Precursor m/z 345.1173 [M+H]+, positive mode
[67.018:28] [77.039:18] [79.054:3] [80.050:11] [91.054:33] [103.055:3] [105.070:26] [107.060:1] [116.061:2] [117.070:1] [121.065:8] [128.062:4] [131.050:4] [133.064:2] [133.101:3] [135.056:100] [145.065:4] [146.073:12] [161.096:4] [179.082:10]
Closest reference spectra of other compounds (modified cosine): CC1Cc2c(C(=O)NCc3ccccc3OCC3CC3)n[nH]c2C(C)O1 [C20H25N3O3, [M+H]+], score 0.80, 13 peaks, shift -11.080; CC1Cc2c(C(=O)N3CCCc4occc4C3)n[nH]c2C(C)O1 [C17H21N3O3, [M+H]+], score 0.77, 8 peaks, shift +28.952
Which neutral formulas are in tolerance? C14H15F3N4O3 (+1.2 ppm), C12H17F5N4S (+1.8 ppm), C12H15ClF2N8 (+7.0 ppm); 82 CHNOPSFCl formulas within 10 ppm
Composition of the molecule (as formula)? C14H15F3N4O3
Note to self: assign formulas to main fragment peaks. 67.018 C4H3O+
Which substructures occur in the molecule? amide, pyrazole, trifluoromethyl
Translate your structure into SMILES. CC1Cc2c(C(=O)NCc3cc(C(F)(F)F)no3)n[nH]c2C(C)O1
Instrument: Bruker timsTOF Pro 2
Collision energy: 60 eV
CCS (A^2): 180.6
